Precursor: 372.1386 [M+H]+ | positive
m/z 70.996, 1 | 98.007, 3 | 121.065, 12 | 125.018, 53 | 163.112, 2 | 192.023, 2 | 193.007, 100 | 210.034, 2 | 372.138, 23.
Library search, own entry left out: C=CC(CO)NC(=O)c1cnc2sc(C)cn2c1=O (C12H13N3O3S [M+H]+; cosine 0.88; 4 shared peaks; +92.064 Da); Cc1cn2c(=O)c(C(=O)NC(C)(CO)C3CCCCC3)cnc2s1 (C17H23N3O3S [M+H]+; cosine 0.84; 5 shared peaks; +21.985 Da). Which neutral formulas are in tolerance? C15H20F2N5O2P (-2.5 ppm), C19H21N3O3S (+2.6 ppm), C10H20F2N7O4P (+8.3 ppm); 93 CHNOPSFCl formulas within 10 ppm. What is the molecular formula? C19H21N3O3S. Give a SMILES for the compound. COc1ccc(CCC(C)NC(=O)c2cnc3scc(C)n3c2=O)cc1. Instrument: Bruker timsTOF Pro 2. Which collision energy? 20/40/60 eV combined. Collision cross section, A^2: 177.1.
